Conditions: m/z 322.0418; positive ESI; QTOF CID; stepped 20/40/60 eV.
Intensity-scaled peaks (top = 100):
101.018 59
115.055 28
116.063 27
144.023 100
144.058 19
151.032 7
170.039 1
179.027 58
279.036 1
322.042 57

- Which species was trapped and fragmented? [M+H]+
- Main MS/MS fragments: 151.032 C9H8Cl+, 144.023 C4H6N3OS+, 116.063 C9H8+, 115.055 C9H7+, 101.018 C3H5N2S+
- Fragment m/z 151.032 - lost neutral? C5H5N3O2S
- Provide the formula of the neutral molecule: C14H12ClN3O2S
- Annotated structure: Cc1nnsc1C(=O)NC(C)c1cc2cc(Cl)ccc2o1
